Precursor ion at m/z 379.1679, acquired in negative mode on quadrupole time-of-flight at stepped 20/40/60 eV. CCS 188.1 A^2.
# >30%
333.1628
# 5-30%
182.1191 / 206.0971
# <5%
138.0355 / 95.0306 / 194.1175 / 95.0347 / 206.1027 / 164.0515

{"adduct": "[M+HCOO]-", "neutral_mass": "334.1693", "formula": "C18H23FN2O3", "fragments": "333.1628 C18H22FN2O3-, 182.1191 C10H16NO2-, 95.0306 C6H4F-", "rdbe": "8", "smiles": "CC1(NC(=O)C2CCCN(C(=O)c3ccc(F)cc3)C2)CCOC1", "name": "1-(4-fluorobenzoyl)-N-(3-methyloxolan-3-yl)piperidine-3-carboxamide"}
